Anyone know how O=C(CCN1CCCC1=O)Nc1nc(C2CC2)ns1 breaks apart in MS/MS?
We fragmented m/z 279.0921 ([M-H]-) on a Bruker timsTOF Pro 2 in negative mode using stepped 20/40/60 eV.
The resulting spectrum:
strong (>30%): 279.093 [C12H15N4O2S-] 180.078
medium (5-30%): 194.040 [C8H8N3OS-] 95.025 [C4H3N2O-] 84.046 [C4H6NO-]
